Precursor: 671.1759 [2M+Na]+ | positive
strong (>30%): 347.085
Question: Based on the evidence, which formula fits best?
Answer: C15H17FN2O3S
Question: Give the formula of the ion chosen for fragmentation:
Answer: C30H34F2N4NaO6S2+
Question: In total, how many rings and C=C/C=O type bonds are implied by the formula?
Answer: 8
Question: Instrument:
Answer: Bruker timsTOF Pro 2
Question: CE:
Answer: 20 eV
Question: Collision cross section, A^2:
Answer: 253.9
